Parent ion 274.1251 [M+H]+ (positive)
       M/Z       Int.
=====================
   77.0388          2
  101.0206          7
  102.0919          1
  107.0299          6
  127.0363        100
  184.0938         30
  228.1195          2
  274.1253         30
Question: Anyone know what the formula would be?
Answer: C13H17F2NO3
Question: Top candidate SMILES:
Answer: c1ccc(F)c(CN(CC)CC(C)(O)C(=O)O)c1F
Question: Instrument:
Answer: Bruker timsTOF Pro 2
Question: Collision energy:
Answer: stepped 20/40/60 eV
Question: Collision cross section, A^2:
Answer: 152.3
